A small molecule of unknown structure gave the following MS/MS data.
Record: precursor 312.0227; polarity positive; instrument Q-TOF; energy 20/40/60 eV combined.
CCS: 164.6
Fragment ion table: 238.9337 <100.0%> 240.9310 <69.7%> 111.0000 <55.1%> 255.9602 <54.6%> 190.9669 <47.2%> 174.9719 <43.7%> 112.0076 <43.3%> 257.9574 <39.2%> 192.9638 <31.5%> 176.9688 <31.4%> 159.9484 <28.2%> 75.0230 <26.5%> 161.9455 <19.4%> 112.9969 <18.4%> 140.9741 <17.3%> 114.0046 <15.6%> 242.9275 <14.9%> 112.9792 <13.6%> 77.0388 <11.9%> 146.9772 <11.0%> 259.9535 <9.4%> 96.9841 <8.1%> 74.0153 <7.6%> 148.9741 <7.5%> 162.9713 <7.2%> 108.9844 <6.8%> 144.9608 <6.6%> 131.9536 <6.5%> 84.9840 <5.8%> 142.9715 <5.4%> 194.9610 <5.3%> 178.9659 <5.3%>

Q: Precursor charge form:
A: [M+H]+
Q: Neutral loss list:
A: C4H8 (butene) to 255.9602
Q: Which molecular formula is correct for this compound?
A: C11H15Cl2NO3S
Q: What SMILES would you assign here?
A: COc1cc(Cl)c(S(=O)(=O)NCC(C)C)cc1Cl
Q: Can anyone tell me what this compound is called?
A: 2,5-dichloro-4-methoxy-N-(2-methylpropyl)benzene-1-sulfonamide
